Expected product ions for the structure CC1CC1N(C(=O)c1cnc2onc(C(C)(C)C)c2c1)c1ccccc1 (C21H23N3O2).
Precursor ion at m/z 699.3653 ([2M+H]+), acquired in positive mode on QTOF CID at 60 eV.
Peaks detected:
mz,intensity,formula
294.1241,999,
203.0821,637,
252.0788,596,
147.0196,410,C7H3N2O2+
175.0872,242,C10H11N2O+
249.1019,150,
148.1139,134,C10H14N+
173.0735,101,C10H9N2O+
146.0987,76,C10H12N+
